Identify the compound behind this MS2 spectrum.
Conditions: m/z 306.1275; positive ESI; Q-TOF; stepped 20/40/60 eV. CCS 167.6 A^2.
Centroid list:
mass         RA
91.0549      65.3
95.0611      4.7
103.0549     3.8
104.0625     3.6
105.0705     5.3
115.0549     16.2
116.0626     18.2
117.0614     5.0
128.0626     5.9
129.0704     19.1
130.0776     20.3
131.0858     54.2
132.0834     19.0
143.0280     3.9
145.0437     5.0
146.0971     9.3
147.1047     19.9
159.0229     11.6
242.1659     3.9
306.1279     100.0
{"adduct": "[M+H]+", "formula": "C15H19N3O2S", "smiles": "CCn1cnc(S(=O)(=O)N2CCc3ccccc3C2C)c1", "name": "2-[(1-ethyl-1H-imidazol-4-yl)sulfonyl]-1-methyl-1,2,3,4-tetrahydroisoquinoline"}
